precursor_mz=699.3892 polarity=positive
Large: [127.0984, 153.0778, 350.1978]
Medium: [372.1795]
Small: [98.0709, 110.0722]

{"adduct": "[2M+H]+", "formula": "C20H23N5O", "fragments": "350.1978 C20H24N5O+, 153.0778 C6H9N4O+, 127.0984 C5H11N4+", "smiles": "CCn1cnnc1CNC(=O)NCc1cccc(-c2cccc(C)c2)c1", "instrument": "Bruker timsTOF Pro 2", "collision_energy": "40 eV", "ccs": "254.0"}
